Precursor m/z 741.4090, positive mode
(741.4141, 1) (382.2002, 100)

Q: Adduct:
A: [2M+Na]+
Q: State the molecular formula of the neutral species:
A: C21H29NO4
Q: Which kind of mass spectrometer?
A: Bruker timsTOF Pro 2
Q: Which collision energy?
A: stepped 20/40/60 eV
Q: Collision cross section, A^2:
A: 279.2
